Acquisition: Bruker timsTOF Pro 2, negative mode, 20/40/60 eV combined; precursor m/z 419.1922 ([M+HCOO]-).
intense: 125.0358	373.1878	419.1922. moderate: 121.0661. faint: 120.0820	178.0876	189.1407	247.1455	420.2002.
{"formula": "C19H26N4O4", "groups": "amide; urea; benzene ring; piperazine", "name": "(1-{4-[2-(3,5-dimethylphenoxy)acetyl]piperazine-1-carbonyl}cyclopropyl)urea", "smiles": "c1(C)cc(C)cc(OCC(=O)N2CCN(C(=O)C3(NC(N)=O)CC3)CC2)c1"}
